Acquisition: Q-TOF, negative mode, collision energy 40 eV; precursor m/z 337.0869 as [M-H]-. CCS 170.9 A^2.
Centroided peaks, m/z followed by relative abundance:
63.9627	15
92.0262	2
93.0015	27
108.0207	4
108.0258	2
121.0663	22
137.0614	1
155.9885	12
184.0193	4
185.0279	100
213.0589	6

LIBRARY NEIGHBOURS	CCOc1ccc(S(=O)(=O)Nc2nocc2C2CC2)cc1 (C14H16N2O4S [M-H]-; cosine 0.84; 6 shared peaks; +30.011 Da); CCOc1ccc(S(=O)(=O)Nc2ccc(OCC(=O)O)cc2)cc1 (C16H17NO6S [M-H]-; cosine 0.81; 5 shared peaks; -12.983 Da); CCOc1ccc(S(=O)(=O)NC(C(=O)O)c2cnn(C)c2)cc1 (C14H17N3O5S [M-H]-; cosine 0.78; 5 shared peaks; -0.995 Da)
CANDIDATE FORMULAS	C14H24FO2PS2 (+0.7 ppm), C15H18N2O5S (+1.6 ppm), C8H15F5N6OS (-1.9 ppm), C13H15FN6O2S (-5.8 ppm), C11H11F5N6O (+8.1 ppm); 96 CHNOPSFCl formulas within 10 ppm
FORMULA	C15H18N2O5S
FRAGMENTS	185.0279 C8H9O3S-; 155.9885 C6H4O3S-; 121.0663 C8H9O-; 93.0015 C2H5O2S-; 63.9627 O2S-
SMILES	CCOc1ccc(S(=O)(=O)C(C)C(=O)Nc2cc(C)no2)cc1
